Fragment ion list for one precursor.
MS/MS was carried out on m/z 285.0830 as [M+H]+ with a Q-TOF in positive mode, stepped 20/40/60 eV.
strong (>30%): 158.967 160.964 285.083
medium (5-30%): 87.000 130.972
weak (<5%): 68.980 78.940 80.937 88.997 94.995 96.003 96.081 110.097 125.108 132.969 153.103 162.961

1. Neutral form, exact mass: 284.0750
2. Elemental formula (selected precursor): C13H18ClN2OS+
3. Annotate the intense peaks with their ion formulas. 158.967 C6H4ClOS+; 130.972 C5H4ClS+; 94.995 C5H3S+
4. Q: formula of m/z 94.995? C5H3S+
5. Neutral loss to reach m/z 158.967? C7H14N2
6. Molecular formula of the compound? C13H17ClN2OS
7. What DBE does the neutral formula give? 6
8. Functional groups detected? amide, secondary amine, piperidine, pyrrolidine, thiophene, aryl chloride
9. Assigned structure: Cc1csc(C(=O)N2CCCC3CNCC32)c1Cl
